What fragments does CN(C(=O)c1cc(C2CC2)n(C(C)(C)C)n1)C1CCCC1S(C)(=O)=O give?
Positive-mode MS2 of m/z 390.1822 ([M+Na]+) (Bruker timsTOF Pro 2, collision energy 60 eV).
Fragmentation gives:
| m/z | rel. int. | ion |
|---|---|---|
| 77.036 | 36 |  |
| 77.039 | 122 | C6H5+ |
| 79.054 | 21 | C6H7+ |
| 92.029 | 27 |  |
| 98.096 | 438 | C6H12N+ |
| 135.056 | 999 | C7H7N2O+ |
| 170.073 | 31 |  |
| 171.088 | 63 | C9H12N2Na+ |
| 188.078 | 20 | C8H11N3NaO+ |
| 200.074 | 29 |  |
| 254.121 | 45 |  |
